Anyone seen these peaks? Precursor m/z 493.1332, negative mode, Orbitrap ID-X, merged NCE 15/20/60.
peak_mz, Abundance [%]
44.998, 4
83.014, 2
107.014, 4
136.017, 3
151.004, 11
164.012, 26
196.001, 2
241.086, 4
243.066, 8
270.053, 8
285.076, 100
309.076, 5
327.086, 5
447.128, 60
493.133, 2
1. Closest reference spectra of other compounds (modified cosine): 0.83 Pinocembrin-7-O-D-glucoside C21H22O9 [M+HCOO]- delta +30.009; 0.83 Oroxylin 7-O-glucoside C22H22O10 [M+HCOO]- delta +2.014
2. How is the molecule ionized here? [M+HCOO]-
3. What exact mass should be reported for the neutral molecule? 448.1369
4. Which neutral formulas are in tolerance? C23H25FO6S (-1.3 ppm), C13H24Cl2F6N6 (+1.4 ppm), C22H24O10 (-4.4 ppm), C22H15F3N8 (-4.9 ppm); 147 CHNOPSFCl formulas within 5 ppm
5. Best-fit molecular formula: C22H24O10
6. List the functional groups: ketone; phenol; alcohol; methoxy; glycoside; benzene ring
7. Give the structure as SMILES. COc1ccc(C2CC(=O)c3c(O)cc(OC4OC(CO)C(O)C(O)C4O)cc3O2)cc1
8. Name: Isosakuranin
9. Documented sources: Prunus verecunda, Prunus leveilleana, Prunus serrulata, Prunus cerasoides
